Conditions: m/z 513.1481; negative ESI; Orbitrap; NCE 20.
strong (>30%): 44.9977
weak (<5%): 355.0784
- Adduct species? [M+HCOO]-
- From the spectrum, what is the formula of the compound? C20H28N4O5S2
- Annotated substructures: amide; sulfonamide; piperidine; morpholine; thiophene
- Structure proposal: Cc1sc(-c2noc(C(C)C)n2)cc1S(=O)(=O)N1CCC(C(=O)N2CCOCC2)CC1
